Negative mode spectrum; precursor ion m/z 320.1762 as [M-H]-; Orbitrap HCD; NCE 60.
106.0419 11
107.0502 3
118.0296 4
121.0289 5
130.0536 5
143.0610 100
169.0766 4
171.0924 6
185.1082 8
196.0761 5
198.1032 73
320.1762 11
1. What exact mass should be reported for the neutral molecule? 321.1841
2. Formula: C20H23N3O
3. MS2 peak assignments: 198.1032 C12H12N3-, 185.1082 C12H13N2-, 171.0924 C11H11N2-, 143.0610 C9H7N2-, 130.0536 C8H6N2-
4. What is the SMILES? COc1ccc(CN2CCCC(c3nc4ccccc4[nH]3)C2)cc1
